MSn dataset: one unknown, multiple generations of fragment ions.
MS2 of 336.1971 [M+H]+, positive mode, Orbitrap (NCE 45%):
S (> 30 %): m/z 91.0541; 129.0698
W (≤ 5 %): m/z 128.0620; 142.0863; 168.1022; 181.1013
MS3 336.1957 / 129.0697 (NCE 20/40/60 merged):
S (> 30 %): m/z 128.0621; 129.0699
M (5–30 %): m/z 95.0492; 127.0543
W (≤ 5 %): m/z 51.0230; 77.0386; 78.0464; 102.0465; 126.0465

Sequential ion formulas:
C22H26NO2+, minus C12H17NO2 gives C10H9+
- Empirical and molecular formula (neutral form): C22H25NO2
- So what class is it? Diphenylmethanes
- Please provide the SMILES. C1CCN(CCC=C(c2ccccc2)c2ccccc2)CC1C(=O)O
